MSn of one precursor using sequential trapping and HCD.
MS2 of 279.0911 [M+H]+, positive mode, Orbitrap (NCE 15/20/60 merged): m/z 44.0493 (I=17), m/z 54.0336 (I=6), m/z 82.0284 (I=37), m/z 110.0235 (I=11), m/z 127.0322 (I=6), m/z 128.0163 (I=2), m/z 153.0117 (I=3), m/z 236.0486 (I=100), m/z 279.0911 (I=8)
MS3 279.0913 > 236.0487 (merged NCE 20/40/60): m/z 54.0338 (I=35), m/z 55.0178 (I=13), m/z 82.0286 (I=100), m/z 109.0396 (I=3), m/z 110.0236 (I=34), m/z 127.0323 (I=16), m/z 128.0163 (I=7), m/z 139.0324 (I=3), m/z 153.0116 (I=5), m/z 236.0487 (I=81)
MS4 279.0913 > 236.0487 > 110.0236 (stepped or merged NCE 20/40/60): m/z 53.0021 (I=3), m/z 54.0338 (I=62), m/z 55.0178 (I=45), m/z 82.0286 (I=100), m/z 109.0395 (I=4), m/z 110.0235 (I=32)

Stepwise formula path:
C12H15N4O2S+ -(C2H5N)-> C10H10N3O2S+ -(C5H6N2S)-> C5H4NO2+
Question: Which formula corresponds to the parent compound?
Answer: C12H14N4O2S
Question: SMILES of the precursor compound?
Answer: Cc1cc(C(=O)Nc2nc3c(s2)CN(C)CC3)on1
